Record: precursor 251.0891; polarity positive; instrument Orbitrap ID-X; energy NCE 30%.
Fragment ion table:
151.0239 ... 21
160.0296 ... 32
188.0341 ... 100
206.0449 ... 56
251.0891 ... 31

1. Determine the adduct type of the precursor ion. [M+Na]+
2. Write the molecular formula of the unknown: C11H16O5
3. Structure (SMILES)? COc1cc(=O)oc(C(C)C(C)O)c1CO
4. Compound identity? (7S,8R)-(-)-Chlamydospordiol
